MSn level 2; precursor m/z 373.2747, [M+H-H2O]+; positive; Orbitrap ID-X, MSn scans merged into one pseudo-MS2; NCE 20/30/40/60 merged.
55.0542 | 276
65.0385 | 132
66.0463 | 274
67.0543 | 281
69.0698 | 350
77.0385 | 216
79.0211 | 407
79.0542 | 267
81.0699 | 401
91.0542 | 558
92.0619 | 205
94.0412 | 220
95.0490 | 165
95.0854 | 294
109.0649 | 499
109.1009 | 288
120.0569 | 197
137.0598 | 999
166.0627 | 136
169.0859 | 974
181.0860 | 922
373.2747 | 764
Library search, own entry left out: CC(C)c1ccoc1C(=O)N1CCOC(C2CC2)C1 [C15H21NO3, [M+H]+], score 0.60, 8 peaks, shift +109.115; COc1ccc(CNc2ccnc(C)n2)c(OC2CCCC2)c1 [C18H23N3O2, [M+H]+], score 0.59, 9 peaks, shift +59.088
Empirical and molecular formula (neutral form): C24H38O4
Can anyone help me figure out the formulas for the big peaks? 181.0860 C10H13O3+; 169.0859 C9H13O3+; 137.0598 C8H9O2+
Which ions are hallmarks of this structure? 69.0698 = prenyl cation
Class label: Prenol lipids
Which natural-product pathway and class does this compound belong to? Terpenoids; Meroterpenoids
Structural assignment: COC1=C(OC)C(O)C(CC=C(C)CCC=C(C)CCC=C(C)C)C(C)C1=O
Exam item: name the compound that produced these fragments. antroquinonol
Which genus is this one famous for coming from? Taiwanofungus
